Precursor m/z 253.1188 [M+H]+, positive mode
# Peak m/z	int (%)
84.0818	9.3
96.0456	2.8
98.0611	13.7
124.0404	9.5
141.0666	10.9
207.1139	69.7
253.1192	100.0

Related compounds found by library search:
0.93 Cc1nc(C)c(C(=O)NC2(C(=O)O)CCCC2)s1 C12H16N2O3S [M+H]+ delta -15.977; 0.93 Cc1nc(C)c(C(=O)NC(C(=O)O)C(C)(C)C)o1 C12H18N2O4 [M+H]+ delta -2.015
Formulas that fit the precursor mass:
C12H16N2O4 (+2.0 ppm), C10H13FN6O (-7.8 ppm), C12H16F4O (-8.7 ppm), C12H19ClF2O (+9.0 ppm), C11H19F2O2P (+9.7 ppm); 15 CHNOPSFCl formulas within 10 ppm
What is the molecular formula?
C12H16N2O4
Top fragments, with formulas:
207.1139 C11H15N2O2+; 141.0666 C6H9N2O2+; 98.0611 C5H8NO+
What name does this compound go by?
1-(2,4-dimethyl-1,3-oxazole-5-amido)cyclopentane-1-carboxylic acid
What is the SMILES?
Cc1nc(C)c(C(=O)NC2(C(=O)O)CCCC2)o1
Which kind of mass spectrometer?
Bruker timsTOF Pro 2
Energy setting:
stepped 20/40/60 eV
Collision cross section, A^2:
163.1
